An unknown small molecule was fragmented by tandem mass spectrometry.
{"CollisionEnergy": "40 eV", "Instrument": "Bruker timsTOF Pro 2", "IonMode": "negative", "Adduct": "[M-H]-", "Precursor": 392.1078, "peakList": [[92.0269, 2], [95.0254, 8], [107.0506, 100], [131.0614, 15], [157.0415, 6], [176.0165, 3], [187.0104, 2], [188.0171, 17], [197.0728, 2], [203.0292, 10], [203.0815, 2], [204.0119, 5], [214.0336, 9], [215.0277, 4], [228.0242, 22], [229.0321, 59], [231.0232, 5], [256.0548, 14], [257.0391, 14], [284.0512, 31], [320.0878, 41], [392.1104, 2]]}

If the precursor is [M-H]-, then M = 392.1078 + 1.0073 = 393.1151 Da.
147 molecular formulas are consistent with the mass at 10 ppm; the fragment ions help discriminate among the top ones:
C14H19N9OS2 -0.8 ppm, 100%
C21H19N3O3S +0.9 ppm, 100%
C13H15N9O6 +1.4 ppm, 100%
Peak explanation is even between C21H19N3O3S and C13H15N9O6. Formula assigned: C21H19N3O3S (+0.9 ppm, RDBE 14).
Explaining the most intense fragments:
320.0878 C18H14N3OS-, loss of C3H4O2
284.0512 C14H10N3O2S-, loss of C7H8O
257.0391 C13H9N2O2S-, loss of C8H9NO
256.0548 C13H10N3OS-, loss of C8H8O2
228.0242 C11H6N3OS-, loss of C10H12O2
203.0292 C10H7N2OS-, loss of C11H11NO2
107.0506 C7H7O-, loss of C14H11N3O2S
Fragment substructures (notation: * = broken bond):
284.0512 *C(C)C(=O)Nc1nc(-c2ccc3c(c2)CC(=O)N3)cs1
228.0242 *Nc1nc(-c2ccc3c(c2)CC(=O)N3)cs1
107.0506 *Oc1cccc(C)c1
Verdict: Cc1cccc(OC(C)C(=O)Nc2nc(-c3ccc4c(c3)CC(=O)N4)cs2)c1 (formula C21H19N3O3S).
